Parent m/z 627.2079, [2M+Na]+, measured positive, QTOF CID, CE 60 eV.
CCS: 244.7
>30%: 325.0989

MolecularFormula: C16H18N2O2S
IHD? 9
